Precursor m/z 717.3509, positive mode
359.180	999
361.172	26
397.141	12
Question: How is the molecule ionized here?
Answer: [2M+H]+
Question: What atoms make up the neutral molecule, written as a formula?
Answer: C20H26N2O2S
Question: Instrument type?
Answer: Bruker timsTOF Pro 2
Question: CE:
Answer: 20 eV
Question: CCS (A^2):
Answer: 254.7
